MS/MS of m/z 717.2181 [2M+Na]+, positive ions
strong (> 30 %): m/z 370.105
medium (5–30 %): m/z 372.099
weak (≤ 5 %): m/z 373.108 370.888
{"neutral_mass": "347.1149", "formula": "C16H18ClN5O2", "precursor_ion": "C32H36Cl2N10NaO4+", "instrument": "Bruker timsTOF Pro 2", "collision_energy": "40 eV", "ccs": "251.1"}
